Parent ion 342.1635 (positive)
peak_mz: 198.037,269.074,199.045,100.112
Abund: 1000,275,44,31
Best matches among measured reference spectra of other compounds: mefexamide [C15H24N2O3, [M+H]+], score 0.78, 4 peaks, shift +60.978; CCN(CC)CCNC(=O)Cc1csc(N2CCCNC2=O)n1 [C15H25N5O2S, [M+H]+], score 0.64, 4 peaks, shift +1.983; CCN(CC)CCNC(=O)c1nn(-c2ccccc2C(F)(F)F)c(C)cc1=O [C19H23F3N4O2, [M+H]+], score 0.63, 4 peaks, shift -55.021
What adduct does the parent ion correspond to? [M+H]+
What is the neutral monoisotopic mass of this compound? 341.1562
Which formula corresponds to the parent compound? C19H23N3OS
Top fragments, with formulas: 269.074 C15H13N2OS+; 199.045 C12H9NS+; 198.037 C12H8NS+
Output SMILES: CCN(CC)CCNC(=O)N1c2ccccc2Sc2ccccc21
MS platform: Orbitrap ID-X
Collision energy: 60% (normalized)
